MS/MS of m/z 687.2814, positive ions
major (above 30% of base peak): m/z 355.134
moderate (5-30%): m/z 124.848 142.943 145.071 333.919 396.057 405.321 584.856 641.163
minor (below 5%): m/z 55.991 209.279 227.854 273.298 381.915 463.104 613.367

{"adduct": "[2M+Na]+", "neutral_mass": "332.1449", "formula": "C17H18F2N4O", "fragments": "355.134 C17H18F2N4NaO+", "smiles": "O=C(c1cc(F)cc(F)c1)N1CCC(c2nncn2C2CC2)CC1", "instrument": "Bruker timsTOF Pro 2", "collision_energy": "60 eV", "ccs": "250.2"}
